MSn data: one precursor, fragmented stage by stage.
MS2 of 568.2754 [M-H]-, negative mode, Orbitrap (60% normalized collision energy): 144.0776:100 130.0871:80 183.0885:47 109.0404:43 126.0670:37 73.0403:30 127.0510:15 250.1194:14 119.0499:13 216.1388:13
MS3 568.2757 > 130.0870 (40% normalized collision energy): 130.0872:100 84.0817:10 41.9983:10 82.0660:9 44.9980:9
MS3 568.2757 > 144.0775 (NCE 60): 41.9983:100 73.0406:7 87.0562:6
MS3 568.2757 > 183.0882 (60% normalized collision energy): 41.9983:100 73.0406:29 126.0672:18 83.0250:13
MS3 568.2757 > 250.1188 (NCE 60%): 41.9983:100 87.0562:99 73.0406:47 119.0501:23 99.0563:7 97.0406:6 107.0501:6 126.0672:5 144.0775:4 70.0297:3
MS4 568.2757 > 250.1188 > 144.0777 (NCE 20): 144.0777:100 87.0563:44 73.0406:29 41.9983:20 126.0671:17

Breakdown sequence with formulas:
C29H38N5O7- -(C23H26N4O5)-> C6H12NO2-
C29H38N5O7- -(C24H28N2O5)-> C5H10N3O2-
C29H38N5O7- -(C22H27NO5)-> C7H11N4O2-
C29H38N5O7- -(C17H22N2O4)-> C12H16N3O3- -(C7H6O)-> C5H10N3O2-
Question: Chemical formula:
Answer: C29H39N5O7
Question: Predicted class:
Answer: Amino acids, peptides, and analogues
Question: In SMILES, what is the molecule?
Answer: CC(C)CC(NC(=O)C(Cc1ccccc1)NC(=O)CNC(=O)C(C)NC(=O)C(N)Cc1ccc(O)cc1)C(=O)O
Question: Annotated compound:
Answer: DADLE
